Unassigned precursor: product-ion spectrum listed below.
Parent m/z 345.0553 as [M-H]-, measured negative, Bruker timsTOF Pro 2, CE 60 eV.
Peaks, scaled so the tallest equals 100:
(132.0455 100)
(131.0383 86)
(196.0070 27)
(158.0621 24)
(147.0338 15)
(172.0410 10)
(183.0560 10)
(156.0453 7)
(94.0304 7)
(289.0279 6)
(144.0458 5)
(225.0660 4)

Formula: C16H14N2O5S
Smiles: O=C1Cc2cc(S(=O)(=O)Nc3ccc4c(c3)OCCO4)ccc2N1
